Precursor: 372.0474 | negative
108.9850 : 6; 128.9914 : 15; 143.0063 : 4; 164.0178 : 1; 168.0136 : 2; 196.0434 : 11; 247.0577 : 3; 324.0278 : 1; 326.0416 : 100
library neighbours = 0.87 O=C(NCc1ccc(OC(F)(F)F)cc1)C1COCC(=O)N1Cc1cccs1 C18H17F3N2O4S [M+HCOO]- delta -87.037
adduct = [M+HCOO]-
candidate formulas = C15H15ClFNO2S (-1.2 ppm), C7H13F4N3O5S (-6.1 ppm), C14H18NO2PS2 (-7.5 ppm), C11H5N9O4 (+8.4 ppm); 88 CHNOPSFCl formulas within 10 ppm
formula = C15H15ClFNO2S
rdbe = 8
smiles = Cc1ccc(NCc2ccc(Cl)c(F)c2)cc1S(C)(=O)=O
name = N-[(4-chloro-3-fluorophenyl)methyl]-3-methanesulfonyl-4-methylaniline
instrument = Bruker timsTOF Pro 2
collision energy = stepped 20/40/60 eV
ccs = 196.2
